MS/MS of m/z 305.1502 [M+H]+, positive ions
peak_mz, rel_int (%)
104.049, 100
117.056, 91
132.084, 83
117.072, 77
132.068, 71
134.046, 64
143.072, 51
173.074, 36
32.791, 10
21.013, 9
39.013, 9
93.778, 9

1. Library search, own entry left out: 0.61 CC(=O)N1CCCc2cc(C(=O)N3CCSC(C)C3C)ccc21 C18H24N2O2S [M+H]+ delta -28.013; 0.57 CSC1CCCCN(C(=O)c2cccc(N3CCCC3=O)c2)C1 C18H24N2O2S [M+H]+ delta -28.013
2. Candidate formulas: C11H23F3N2O2S (-1.0 ppm), C16H20N2O4 (+2.0 ppm), C16H21ClN4 (-8.4 ppm); 29 CHNOPSFCl formulas within 10 ppm
3. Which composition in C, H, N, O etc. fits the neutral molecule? C16H20N2O4
4. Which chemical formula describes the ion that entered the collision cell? C16H21N2O4+
5. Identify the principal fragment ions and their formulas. 173.074 C10H9N2O+; 132.068 C5H10NO3+; 117.072 C9H9+; 117.056 C5H9O3+
6. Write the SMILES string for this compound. CC(C)(CC(=O)Nc1cccc(N2CCCC2=O)c1)C(=O)O
7. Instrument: Bruker timsTOF Pro 2
8. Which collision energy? 60 eV
9. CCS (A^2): 186.8
